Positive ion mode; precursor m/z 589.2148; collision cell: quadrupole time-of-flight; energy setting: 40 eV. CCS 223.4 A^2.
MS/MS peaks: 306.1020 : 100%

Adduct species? [2M+Na]+
Which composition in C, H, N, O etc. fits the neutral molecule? C16H14FN3O
